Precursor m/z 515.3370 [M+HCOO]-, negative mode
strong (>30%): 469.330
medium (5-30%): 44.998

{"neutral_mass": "470.3396", "candidate_formulas": "C30H46O4 (-1.7 ppm), C22H48ClFN4O3 (-2.3 ppm), C23H46N6O2S (-3.2 ppm), C26H42N6O2 (+4.0 ppm), C26H50N2OS2 (+5.0 ppm); 25 CHNOPSFCl formulas within 5 ppm", "formula": "C30H46O4", "fragments": "469.330 C30H45O4-, 44.998 CHO2-", "instrument": "Orbitrap ID-X", "collision_energy": "NCE 15%"}
